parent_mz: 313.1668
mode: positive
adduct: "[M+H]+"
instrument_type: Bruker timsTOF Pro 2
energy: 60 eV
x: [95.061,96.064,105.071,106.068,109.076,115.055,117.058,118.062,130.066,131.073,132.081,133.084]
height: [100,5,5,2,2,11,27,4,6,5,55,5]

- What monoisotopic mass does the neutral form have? 312.1586
- Parent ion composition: C17H21N4O2+
- Fragment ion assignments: 132.081 C9H10N+, 131.073 C9H9N+, 130.066 C9H8N+, 117.058 C8H7N+, 115.055 C9H7+, 105.071 C8H9+, 95.061 C5H7N2+
- Which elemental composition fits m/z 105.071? C8H9+
- Product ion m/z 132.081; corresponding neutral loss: C8H11N3O2
- Anyone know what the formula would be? C17H20N4O2
- What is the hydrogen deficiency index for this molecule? 10
- Structural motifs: amide, benzene ring, pyrazole
- Give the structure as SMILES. Cn1cc(CCC(=O)N2CC(C(N)=O)Cc3ccccc32)cn1
- Structure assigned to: 1-[3-(1-methyl-1H-pyrazol-4-yl)propanoyl]-1,2,3,4-tetrahydroquinoline-3-carboxamide
